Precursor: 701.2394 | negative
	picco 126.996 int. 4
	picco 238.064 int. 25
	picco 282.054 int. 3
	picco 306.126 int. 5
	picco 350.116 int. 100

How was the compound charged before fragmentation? [2M-H]-
Monoisotopic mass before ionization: 351.1237
What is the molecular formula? C18H22ClNO4
Structure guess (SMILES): O=C(O)C1CCCN(C(=O)c2cc(Cl)ccc2OC2CCCC2)C1
MS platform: Bruker timsTOF Pro 2
CE: stepped 20/40/60 eV
Collision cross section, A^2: 253.4
